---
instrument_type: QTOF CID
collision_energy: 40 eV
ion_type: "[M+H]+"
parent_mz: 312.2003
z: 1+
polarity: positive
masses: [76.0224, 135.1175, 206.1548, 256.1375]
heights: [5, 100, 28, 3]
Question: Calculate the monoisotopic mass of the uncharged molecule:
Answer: 311.1919
Question: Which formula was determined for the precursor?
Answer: C17H30NO2S+
Question: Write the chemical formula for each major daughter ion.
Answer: 206.1548 C13H20NO+; 135.1175 C10H15+; 76.0224 C2H6NS+
Question: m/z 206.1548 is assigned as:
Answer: C13H20NO+
Question: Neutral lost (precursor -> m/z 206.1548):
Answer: C4H10OS
Question: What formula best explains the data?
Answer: C17H29NO2S
Question: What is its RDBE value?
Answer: 4
Question: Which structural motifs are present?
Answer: amide
Question: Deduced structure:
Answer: CC(C)(C)S(=O)CCNC(=O)C12CC3CC(CC(C3)C1)C2
Question: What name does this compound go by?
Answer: N-[2-(2-methylpropane-2-sulfinyl)ethyl]adamantane-1-carboxamide
